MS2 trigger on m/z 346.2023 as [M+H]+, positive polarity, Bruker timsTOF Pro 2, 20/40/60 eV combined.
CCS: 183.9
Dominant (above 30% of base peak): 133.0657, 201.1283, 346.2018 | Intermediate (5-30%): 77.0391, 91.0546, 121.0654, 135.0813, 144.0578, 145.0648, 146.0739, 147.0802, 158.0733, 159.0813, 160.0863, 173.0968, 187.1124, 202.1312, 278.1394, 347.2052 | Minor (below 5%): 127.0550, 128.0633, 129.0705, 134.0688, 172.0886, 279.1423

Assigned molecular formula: C20H27NO4. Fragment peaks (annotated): 278.1394 C15H20NO4+; 201.1283 C14H17O+; 159.0813 C11H11O+; 133.0657 C9H9O+; 121.0654 C8H9O+. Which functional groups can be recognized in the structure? amide; alcohol; methoxy; benzene ring. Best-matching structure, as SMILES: COc1ccc(C2(C(=O)N(C)C3COCC3O)CC3(CCC3)C2)cc1.
